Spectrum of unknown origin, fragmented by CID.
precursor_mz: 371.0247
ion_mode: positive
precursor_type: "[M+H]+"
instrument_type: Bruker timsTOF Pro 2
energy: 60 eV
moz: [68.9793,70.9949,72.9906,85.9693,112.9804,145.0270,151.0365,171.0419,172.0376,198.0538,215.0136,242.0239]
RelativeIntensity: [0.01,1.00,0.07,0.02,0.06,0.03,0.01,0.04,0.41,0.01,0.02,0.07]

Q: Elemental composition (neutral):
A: C14H9F3N4OS2
Q: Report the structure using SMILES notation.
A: O=C(NCc1csc(-c2ccc(C(F)(F)F)cc2)n1)c1cnsn1
